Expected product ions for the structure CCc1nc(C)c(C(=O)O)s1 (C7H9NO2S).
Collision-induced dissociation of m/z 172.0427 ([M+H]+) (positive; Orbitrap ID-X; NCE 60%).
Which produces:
44.9792 | 33
56.0492 | 6
68.0491 | 15
69.9868 | 11
70.9947 | 19
72.0025 | 11
73.0103 | 35
87.0134 | 4
94.0649 | 3
100.0213 | 5
111.0135 | 5
112.0213 | 3
113.0291 | 100
128.0527 | 9
139.0087 | 3
157.0191 | 30
